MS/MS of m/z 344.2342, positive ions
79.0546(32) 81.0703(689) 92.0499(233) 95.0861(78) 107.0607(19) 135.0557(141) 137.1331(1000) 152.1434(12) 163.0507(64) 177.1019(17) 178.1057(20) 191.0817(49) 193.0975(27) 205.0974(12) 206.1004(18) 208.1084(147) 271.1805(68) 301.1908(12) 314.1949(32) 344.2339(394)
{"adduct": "[M+H]+", "neutral_mass": "343.2260", "candidate_formulas": "C20H29N3O2 (+2.8 ppm), C15H27F2N7 (-7.8 ppm), C18H28F3N3 (+9.9 ppm); 20 CHNOPSFCl formulas within 10 ppm", "formula": "C20H29N3O2", "fragments": "208.1084 C10H14N3O2+, 137.1331 C10H17+, 135.0557 C7H7N2O+, 92.0499 C6H6N+, 81.0703 C6H9+", "groups": "amide; pyridine", "smiles": "Cc1nc(C(=O)N(C)C)ccc1C(=O)NC1CC2CCC1(C)C2(C)C", "instrument": "Bruker timsTOF Pro 2", "collision_energy": "40 eV", "ccs": "195.4"}
